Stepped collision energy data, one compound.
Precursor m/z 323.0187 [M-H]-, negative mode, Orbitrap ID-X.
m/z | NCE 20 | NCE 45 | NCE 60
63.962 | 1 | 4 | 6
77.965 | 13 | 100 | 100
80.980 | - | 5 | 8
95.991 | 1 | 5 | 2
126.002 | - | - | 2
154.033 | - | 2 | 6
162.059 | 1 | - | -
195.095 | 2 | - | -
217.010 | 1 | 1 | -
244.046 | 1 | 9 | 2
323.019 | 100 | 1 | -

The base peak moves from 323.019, C10H15N2O4S3-, at the lowest energy to 77.965, NO2S-, at the highest.
FRAGMENTS: 77.965 NO2S-
FORMULA: C10H16N2O4S3
CLASS: Thiophenes / 2,3,5-trisubstituted thiophenes
SMILES: O=S(N)(=O)c1cc2c(s1)S(=O)(=O)C(C)CC2NCC
NAME: dorzolamide
